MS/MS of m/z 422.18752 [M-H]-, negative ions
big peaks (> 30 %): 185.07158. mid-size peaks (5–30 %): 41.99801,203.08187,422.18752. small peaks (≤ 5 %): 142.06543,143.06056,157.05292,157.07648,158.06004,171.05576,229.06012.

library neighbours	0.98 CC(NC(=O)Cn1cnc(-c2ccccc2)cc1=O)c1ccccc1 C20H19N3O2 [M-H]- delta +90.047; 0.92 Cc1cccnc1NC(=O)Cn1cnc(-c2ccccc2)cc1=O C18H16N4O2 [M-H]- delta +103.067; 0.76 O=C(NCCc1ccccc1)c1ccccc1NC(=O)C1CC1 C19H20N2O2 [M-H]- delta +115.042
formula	C27H25N3O2
diagnostic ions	41.99801 = cyanate
rdbe	17
smiles	c1cccc(-c2cc(=O)n(CC(=O)NCCC(c3ccccc3)c3ccccc3)cn2)c1
instrument	Orbitrap ID-X
collision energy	stepped or merged NCE 20/30/60
